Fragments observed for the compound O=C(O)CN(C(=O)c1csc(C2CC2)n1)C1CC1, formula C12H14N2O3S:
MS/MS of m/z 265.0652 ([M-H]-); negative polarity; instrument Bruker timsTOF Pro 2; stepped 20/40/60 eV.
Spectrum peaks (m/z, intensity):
# major (> 30 %)
97.012, 154.033, 221.076, 265.066
# moderate (5–30 %)
84.975, 96.004, 124.023, 247.052
Ion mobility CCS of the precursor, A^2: 167.0
